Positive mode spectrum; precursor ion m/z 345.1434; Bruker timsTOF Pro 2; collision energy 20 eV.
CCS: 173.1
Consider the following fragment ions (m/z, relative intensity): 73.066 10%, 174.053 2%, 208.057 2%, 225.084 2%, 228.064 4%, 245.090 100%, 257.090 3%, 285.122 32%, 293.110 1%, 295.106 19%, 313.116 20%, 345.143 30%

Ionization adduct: [M+H]+. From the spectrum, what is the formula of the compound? C16H19F3N2O3. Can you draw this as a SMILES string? COC(C)(C)C(=O)NC1CCN(c2ccccc2C(F)(F)F)C1=O.
